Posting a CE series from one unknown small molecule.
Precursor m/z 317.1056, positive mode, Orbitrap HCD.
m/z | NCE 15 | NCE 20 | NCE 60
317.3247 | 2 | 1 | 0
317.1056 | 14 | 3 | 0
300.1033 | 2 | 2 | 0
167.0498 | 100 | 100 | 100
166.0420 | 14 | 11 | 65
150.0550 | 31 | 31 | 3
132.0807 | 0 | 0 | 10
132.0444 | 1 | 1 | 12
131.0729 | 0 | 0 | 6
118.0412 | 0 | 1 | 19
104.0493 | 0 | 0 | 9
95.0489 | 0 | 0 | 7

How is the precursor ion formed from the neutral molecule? [M+H]+
Formula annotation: C17H17ClN2O2
Structure, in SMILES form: c1c(Cl)ccc2c1CCCN2Cc1ccc(C(=O)NO)cc1
